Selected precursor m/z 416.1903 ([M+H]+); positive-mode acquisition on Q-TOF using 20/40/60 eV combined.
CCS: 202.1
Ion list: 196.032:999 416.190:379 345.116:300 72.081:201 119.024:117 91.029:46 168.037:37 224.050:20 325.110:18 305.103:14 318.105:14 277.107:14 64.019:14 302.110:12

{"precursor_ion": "C21H24F2N5O2+", "fragments": "345.116 C17H15F2N4O2+, 196.032 C8H4F2N3O+, 72.081 C4H10N+", "formula": "C21H23F2N5O2", "groups": "amide, methoxy, tertiary amine, benzene ring, pyridine, pyrrolidine", "smiles": "C1CCCN1C(CNC(=O)c1ccc2nnc(C(F)F)n2c1)c1cccc(OC)c1"}
